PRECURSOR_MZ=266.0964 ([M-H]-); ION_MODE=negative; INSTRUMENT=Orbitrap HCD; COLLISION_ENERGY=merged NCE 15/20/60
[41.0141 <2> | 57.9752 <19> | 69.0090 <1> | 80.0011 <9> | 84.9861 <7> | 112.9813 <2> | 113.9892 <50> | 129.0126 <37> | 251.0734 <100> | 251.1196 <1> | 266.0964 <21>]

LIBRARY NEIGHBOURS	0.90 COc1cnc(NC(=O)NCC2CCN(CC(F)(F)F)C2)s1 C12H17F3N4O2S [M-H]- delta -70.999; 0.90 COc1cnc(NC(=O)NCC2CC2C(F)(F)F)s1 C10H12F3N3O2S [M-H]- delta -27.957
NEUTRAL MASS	267.1041
FORMULA	C12H17N3O2S
PRECURSOR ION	C12H16N3O2S-
FRAGMENTS	251.0734 C11H13N3O2S-; 129.0126 C4H5N2OS-; 113.9892 C3H2N2OS-
NEUTRAL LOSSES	CH3 (a methyl radical) to 251.0734
SMILES	N(C(=O)NCC1CC=CCC1)c1ncc(OC)s1
